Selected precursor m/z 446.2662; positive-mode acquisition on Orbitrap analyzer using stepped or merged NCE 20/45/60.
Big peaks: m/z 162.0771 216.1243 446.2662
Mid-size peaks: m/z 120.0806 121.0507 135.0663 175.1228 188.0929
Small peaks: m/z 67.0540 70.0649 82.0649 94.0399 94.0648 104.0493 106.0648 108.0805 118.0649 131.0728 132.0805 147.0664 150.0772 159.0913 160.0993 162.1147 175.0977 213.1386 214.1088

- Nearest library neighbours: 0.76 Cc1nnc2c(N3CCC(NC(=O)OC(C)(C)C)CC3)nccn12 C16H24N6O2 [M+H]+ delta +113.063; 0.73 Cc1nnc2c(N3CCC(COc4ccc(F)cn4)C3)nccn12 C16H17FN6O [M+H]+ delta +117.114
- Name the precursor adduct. [M+H]+
- Neutral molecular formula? C25H31N7O
- MS2 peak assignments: 216.1243 C11H14N5+, 162.0771 C7H8N5+, 120.0806 C8H10N+
- Determine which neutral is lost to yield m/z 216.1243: C14H18N2O
- Unsaturation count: 14
- SMILES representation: Cc1nnc2ccc(N3CCC(OCC#CCN4CCN(c5ccccc5)CC4)CC3)nn12
- What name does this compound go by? 1-{4-[(1-{3-methyl-[1,2,4]triazolo[4,3-b]pyridazin-6-yl}piperidin-4-yl)oxy]but-2-yn-1-yl}-4-phenylpiperazine
